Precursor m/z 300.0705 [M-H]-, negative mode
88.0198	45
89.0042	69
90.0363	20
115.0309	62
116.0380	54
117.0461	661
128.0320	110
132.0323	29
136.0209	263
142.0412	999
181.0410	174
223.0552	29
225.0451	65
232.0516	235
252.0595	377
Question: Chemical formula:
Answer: C14H9F2N5O
Question: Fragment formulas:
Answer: 136.0209 C7H3FNO-; 128.0320 C6H4F2N-; 88.0198 C6H2N-
Question: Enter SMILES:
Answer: c1(F)ccc(NC(=O)c2ccc(-n3cnnn3)cc2)c(F)c1
Question: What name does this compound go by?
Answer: N-(2,4-difluorophenyl)-4-(1H-1,2,3,4-tetrazol-1-yl)benzamide
Question: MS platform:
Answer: Bruker timsTOF Pro 2
Question: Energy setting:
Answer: 40 eV
Question: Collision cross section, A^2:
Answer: 165.7
